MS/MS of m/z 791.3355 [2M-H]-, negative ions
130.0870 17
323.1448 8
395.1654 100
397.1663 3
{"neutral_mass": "396.1719", "formula": "C19H28N2O5S", "groups": "carboxylic acid, amide, sulfonamide, benzene ring, pyrrolidine", "smiles": "CC(C)N(CCC(=O)O)C(=O)CCc1ccc(S(=O)(=O)N2CCCC2)cc1", "instrument": "Bruker timsTOF Pro 2", "collision_energy": "40 eV", "ccs": "270.0"}
